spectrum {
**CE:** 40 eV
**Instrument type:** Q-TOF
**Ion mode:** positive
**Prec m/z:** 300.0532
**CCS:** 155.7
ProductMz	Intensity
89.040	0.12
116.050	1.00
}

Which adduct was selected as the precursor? [M+H]+
Best-fit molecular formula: C11H8F3N5S
Connectivity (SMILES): N#Cc1ccccc1CSc1nnnn1CC(F)(F)F
